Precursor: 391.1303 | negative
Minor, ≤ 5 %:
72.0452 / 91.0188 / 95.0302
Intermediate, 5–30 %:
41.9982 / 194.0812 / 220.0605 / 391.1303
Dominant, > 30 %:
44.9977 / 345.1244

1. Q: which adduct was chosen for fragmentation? [M+HCOO]-
2. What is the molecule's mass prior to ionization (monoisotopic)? 346.1329
3. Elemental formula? C18H19FN2O4
4. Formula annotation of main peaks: 345.1244 C18H18FN2O4-, 220.0605 C11H10NO4-, 72.0452 C3H6NO-, 44.9977 CHO2-, 41.9982 CNO-
5. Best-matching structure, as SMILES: CC(O)(CNC(=O)NCc1ccc(F)cc1)c1ccc2c(c1)OCO2
6. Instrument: Orbitrap ID-X
7. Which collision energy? stepped or merged NCE 15/20/60
